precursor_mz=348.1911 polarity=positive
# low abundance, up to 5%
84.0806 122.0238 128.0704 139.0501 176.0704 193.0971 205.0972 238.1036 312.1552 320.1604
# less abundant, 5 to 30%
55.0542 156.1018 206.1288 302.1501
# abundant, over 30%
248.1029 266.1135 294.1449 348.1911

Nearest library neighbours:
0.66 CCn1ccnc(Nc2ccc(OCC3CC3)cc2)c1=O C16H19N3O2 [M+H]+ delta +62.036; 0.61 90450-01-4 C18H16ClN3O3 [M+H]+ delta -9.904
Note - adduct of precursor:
[M+H]+
Molecular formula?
C18H25N3O4
List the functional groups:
amide, carbamate, pyridine, piperidine
Structure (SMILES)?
CCOC(=O)N1CCC(NC(=O)c2ccnc(OCC3CC3)c2)CC1
Instrument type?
Orbitrap ID-X
Collision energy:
NCE 20%
